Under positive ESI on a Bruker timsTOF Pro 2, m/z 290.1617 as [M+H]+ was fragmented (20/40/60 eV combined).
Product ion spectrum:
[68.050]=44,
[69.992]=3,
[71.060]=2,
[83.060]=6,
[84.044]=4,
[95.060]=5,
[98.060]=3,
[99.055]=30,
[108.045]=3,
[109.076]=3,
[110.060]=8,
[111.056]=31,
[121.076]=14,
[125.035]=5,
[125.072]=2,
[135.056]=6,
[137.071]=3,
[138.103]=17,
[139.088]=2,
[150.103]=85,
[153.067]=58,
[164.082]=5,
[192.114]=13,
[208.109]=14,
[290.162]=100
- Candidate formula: C14H19N5O2
- SMILES: C(CC(=O)Nc1cc(C)on1)N1CC(n2cc(C)cn2)C1
